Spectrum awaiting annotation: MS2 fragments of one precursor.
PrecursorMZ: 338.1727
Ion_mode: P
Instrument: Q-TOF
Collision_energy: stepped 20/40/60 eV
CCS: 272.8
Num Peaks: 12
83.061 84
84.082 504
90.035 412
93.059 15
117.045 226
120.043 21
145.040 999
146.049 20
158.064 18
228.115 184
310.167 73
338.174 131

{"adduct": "[M+H]+", "formula": "C17H19N7O", "smiles": "Cc1nccn1C1CCCN(C(=O)c2ccccc2-n2cnnn2)C1"}
